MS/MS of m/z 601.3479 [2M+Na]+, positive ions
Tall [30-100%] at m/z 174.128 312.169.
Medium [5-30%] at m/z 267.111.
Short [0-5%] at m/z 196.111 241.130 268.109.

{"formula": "C16H23N3O2", "groups": "amide; imide; tertiary amine; urea; benzene ring; pyrrolidine", "smiles": "CCNC(=O)NC(=O)C(C)N1CCC(c2ccccc2)C1", "instrument": "Bruker timsTOF Pro 2", "collision_energy": "stepped 20/40/60 eV", "ccs": "255.4"}
